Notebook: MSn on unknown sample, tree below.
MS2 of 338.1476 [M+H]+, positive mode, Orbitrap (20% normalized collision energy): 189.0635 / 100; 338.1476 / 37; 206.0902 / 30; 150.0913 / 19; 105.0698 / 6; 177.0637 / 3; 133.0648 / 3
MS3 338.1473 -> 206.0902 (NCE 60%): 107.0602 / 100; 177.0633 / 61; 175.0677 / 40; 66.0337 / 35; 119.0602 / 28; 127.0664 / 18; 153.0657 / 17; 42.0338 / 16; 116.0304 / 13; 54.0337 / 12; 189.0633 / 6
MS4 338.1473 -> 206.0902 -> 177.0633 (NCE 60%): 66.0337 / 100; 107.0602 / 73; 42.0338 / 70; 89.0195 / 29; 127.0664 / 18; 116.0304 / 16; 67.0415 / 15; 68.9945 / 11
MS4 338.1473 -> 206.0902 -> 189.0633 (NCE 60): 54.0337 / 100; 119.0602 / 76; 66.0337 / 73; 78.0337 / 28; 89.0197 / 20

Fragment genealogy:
C17H19F3N3O+ -(C9H8O)-> C8H11F3N3+ -(CH3N)-> C7H8F3N2+
C17H19F3N3O+ -(C9H8O)-> C8H11F3N3+ -(H3N)-> C8H8F3N2+
{"formula": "C17H18F3N3O", "smiles": "Cc1cc(C(F)(F)F)nc(CCNC(=O)CCc2ccccc2)n1"}
